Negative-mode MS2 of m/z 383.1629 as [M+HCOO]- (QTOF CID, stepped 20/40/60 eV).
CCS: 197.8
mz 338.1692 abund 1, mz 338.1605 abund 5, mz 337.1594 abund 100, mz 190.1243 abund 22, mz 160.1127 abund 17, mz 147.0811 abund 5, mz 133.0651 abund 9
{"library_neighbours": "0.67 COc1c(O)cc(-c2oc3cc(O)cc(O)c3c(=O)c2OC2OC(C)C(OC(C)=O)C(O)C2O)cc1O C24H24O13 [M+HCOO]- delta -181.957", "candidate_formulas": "C14H28Cl2N4O (+2.0 ppm), C17H26N2O3S (-5.1 ppm), C25H22O (-7.0 ppm), C15H23ClN6O (+7.4 ppm), C17H24ClFN4 (-7.9 ppm); 44 CHNOPSFCl formulas within 10 ppm", "formula": "C17H26N2O3S", "smiles": "CCc1ccc(C2CN(C(=O)NC(C)CS(C)=O)CCO2)cc1"}
